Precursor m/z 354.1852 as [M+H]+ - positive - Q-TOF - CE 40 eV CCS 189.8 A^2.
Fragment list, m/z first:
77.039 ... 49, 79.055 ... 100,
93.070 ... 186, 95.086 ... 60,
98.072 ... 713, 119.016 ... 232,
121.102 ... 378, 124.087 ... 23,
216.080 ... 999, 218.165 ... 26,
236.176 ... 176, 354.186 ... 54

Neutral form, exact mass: 353.1773. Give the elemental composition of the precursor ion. C17H28N3O3S+. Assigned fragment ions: 236.176 C13H22N3O+; 216.080 C8H14N3O2S+; 121.102 C9H13+; 119.016 C4H7O2S+; 98.072 C4H8N3+; 95.086 C7H11+; 93.070 C7H9+; 79.055 C6H7+. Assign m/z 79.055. C6H7+. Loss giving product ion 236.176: C4H6O2S. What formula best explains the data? C17H27N3O3S. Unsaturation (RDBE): 6. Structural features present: amide; pyrazole. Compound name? 3-cyclohexyl-N-[1-(1,1-dioxo-1lambda6-thiolan-3-yl)-3-methyl-1H-pyrazol-5-yl]propanamide. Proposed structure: n1c(C)cc(NC(=O)CCC2CCCCC2)n1C1CCS(=O)(=O)C1.
